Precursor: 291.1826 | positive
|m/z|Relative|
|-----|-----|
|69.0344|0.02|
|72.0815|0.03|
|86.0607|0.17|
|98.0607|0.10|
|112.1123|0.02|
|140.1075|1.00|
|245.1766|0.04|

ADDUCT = [M+H]+
NEUTRAL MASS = 290.1743
FORMULA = C15H22N4O2
FRAGMENTS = 245.1766 C14H21N4+; 140.1075 C8H14NO+; 98.0607 C5H8NO+; 86.0607 C4H8NO+
SMILES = CC(C)C(C(=O)Nc1cc(C2CC2)n[nH]1)N1CCCC1=O
INSTRUMENT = Bruker timsTOF Pro 2
COLLISION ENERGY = 40 eV
CCS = 174.1
